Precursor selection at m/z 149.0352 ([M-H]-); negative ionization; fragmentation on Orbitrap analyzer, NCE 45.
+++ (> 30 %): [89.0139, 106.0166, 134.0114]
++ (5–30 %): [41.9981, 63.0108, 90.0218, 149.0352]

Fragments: 134.0114 C6H2N2O2-; 106.0166 C5H2N2O-; 90.0218 C5H2N2-; 89.0139 C5HN2-; 63.0108 C4HN-; 41.9981 CNO-
Formula: C7H6N2O2
Np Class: Alkaloids / Nicotinic acid alkaloids / Pyridine alkaloids
Groups: methoxy, nitrile, pyridine
Name: 3-Pyridinecarbonitrile, 1,2-dihydro-4-methoxy-2-oxo-
Smiles: COc1cc[nH]c(=O)c1C#N
